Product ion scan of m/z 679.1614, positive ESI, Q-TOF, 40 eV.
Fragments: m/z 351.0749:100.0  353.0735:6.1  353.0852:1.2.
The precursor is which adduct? [2M+Na]+
Identify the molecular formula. C15H15F3N2OS
The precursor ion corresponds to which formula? C30H30F6N4NaO2S2+
Which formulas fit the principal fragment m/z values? 351.0749 C15H15F3N2NaOS+
